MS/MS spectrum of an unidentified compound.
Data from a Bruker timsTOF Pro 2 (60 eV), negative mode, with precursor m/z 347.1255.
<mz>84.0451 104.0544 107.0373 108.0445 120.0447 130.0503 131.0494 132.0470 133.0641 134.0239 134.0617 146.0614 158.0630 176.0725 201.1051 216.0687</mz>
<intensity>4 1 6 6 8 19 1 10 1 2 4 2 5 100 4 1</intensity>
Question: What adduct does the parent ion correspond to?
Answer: [M-H]-
Question: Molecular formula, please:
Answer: C17H20N2O6
Question: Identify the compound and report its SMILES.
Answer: O=C(O)C1CN(C(=O)COc2cccc(N3CCCC3=O)c2)CCO1
